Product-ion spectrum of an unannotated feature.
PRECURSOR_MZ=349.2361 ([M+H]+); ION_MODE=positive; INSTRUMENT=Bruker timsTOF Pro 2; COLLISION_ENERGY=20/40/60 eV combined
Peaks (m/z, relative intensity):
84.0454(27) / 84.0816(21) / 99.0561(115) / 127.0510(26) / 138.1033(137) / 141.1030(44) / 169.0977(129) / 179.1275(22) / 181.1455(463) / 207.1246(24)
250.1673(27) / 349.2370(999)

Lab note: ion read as [M+H]+, so M = 349.2361 - 1.0073 = 348.2288 Da.
For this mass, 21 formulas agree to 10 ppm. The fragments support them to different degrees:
C15H33N4O3P -0.6 ppm, 96%
C14H29FN6O3 +0.9 ppm, 96%
C17H28N6O2 +4.2 ppm, 100%
C17H36N2OS2 +5.5 ppm, 83%
C14H32N6O2S -5.5 ppm, 93%
The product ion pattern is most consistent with C17H28N6O2 (mass error +4.2 ppm, RDBE 7).
Assign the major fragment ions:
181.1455 C9H17N4+, loss of C8H12N2O2
169.0977 C8H13N2O2+, loss of C9H16N4
141.1030 C7H13N2O+, loss of C10H16N4O
138.1033 C7H12N3+, loss of C10H17N3O2
99.0561 C4H7N2O+, loss of C13H22N4O
Fragment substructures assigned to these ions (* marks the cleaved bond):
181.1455 *N1CCn2c(nnc2C(C)(C)C)C1
169.0977 *C(=O)NC1CCN(C(C)C)C1=O
141.1030 *NC1CCN(C(C)C)C1=O
99.0561 *NC1CCN(*)C1=O
Taken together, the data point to CC(C)N1CCC(NC(=O)N2CCn3c(nnc3C(C)(C)C)C2)C1=O (C17H28N6O2).
